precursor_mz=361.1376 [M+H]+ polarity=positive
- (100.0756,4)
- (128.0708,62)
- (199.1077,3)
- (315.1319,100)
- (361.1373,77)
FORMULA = C16H19F3N2O4
NEUTRAL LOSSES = CH2O2 (formic acid (or H2O + CO)) to 315.1319
SMILES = O=C(CN1CCCC1C(=O)O)NCCOc1ccc(C(F)(F)F)cc1
NAME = (2R)-1-[({2-[4-(trifluoromethyl)phenoxy]ethyl}carbamoyl)methyl]pyrrolidine-2-carboxylic acid
INSTRUMENT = Bruker timsTOF Pro 2
COLLISION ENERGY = 20 eV
CCS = 175.9
